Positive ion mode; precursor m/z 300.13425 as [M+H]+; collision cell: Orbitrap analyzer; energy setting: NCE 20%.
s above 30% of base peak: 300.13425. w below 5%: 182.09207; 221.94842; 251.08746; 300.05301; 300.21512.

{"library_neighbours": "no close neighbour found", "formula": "C16H17N3O3"}
